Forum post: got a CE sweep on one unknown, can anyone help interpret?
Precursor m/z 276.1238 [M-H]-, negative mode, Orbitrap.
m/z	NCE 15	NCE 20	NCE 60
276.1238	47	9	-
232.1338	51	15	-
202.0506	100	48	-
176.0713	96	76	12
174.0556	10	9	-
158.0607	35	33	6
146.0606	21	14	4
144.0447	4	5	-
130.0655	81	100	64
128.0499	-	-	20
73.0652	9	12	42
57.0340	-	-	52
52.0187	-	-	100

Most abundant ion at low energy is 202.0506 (C11H8NO3-); at high energy it is 52.0187 (C3H2N-).
Q: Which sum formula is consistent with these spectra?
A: C15H19NO4
Q: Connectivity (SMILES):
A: CC(C)(C)OC(=O)N1c2ccccc2CCC1C(=O)O
